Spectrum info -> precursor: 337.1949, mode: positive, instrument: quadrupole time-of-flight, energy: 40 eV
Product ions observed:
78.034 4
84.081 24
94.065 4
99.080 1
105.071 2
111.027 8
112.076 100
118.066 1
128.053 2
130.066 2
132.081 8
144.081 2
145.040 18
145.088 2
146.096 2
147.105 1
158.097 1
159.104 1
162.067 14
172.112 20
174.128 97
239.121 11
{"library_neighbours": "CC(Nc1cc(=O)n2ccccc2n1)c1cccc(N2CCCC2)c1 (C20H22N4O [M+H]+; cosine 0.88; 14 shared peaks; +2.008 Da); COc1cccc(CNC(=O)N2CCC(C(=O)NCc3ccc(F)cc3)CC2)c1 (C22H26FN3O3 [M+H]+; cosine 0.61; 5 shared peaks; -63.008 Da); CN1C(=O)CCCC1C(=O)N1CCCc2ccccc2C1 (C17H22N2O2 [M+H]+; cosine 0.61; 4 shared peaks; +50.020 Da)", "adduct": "[M+H]+", "candidate_formulas": "C18H28N2O2S (+1.4 ppm), C13H23F3N6O (-2.7 ppm), C23H25FO (-3.9 ppm), C14H28N2O7 (-6.0 ppm), C14H24N8S (+9.4 ppm); 31 CHNOPSFCl formulas within 10 ppm", "formula": "C18H28N2O2S", "fragments": "239.121 C12H19N2OS+, 162.067 C10H10O2+, 112.076 C6H10NO+, 111.027 C6H7S+, 94.065 C6H8N+, 84.081 C5H10N+, 78.034 C5H4N+", "groups": "amide; piperidine; thiophene", "smiles": "CC(C)(C)CC(=O)N1CCC(C(=O)NCCc2cccs2)CC1"}
